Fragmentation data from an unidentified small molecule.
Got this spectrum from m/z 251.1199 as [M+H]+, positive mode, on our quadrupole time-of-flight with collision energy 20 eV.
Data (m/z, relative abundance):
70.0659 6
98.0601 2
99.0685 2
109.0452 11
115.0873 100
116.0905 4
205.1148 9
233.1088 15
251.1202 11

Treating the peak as [M+H]+ leaves a neutral of 251.1199 - 1.0073 = 250.1126 Da.
Neutral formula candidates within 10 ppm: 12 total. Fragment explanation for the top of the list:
C13H15FN2O2 +3.5 ppm, 97%
C16H14N2O +8.0 ppm, 84%
C6H12F2N8O +9.6 ppm, 91%
Fragment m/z 205.1148 (C12H14FN2+) is derivable from C13H15FN2O2 only; C6H12F2N8O lacks the atoms for it.
C13H15FN2O2 accounts for the largest share of fragment intensity and is selected (+3.5 ppm, RDBE 7).
Main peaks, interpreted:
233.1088 C13H14FN2O+, loss of water (H2O)
205.1148 C12H14FN2+, loss of CH2O2
115.0873 C5H11N2O+, loss of C8H5FO
109.0452 C7H6F+, loss of C6H10N2O2; fluorobenzyl
70.0659 C4H8N+, loss of C9H8FNO2
Observed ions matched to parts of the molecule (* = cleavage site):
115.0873 *NC1CCCNC1=O
109.0452 *Cc1cccc(F)c1
The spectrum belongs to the C13H15FN2O2 compound C1CNC(=O)C(NC(=O)Cc2cccc(F)c2)C1.
